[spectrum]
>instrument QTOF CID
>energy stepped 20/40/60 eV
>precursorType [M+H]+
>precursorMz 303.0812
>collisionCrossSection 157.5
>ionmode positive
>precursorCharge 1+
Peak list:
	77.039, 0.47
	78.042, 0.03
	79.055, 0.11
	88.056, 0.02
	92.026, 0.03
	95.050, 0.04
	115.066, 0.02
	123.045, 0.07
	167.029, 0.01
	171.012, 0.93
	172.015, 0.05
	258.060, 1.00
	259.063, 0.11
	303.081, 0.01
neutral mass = 302.0737
precursor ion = C12H16FN2O4S+
fragments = 258.060 C11H13FNO3S+
formula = C12H15FN2O4S
smiles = C(N)(=O)C1CC(F)CN1S(=O)(=O)c1ccccc1OC
name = (2S,4R)-4-fluoro-1-(2-methoxybenzenesulfonyl)pyrrolidine-2-carboxamide
